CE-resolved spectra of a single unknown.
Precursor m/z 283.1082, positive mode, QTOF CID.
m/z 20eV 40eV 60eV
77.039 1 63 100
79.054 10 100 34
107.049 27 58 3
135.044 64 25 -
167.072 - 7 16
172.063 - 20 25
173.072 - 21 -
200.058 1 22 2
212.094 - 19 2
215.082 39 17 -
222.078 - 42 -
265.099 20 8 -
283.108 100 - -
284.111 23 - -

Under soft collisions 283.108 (C16H15N2O3+) leads; under hard collisions 77.039 (C6H5+) leads.
1. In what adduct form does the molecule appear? [M+H]+
2. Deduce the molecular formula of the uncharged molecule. C16H14N2O3
3. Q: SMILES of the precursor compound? c1coc(C2CC2c2nc(-c3ccc(OC)cc3)no2)c1
